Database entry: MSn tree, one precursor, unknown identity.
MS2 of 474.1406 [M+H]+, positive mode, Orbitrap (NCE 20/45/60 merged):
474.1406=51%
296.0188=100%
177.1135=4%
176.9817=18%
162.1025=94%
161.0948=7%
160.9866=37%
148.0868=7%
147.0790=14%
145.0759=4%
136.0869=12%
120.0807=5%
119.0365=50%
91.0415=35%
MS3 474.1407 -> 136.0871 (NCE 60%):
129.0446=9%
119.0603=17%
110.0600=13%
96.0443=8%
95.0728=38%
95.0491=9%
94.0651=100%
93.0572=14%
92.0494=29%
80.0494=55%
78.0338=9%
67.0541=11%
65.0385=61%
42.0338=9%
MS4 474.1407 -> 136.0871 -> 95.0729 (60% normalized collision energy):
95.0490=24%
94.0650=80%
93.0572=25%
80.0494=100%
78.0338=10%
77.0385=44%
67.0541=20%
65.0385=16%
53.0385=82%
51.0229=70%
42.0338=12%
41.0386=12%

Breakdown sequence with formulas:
C22H22F2N5O3S+ -(C15H12F2N2O3S)-> C7H10N3+ -(CHN2)-> C6H9N+
Q: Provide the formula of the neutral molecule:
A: C22H21F2N5O3S
Q: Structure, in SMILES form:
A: Nc1nccc(C2CCCN(C(=O)c3cccc(NS(=O)(=O)c4ccc(F)c(F)c4)c3)C2)n1
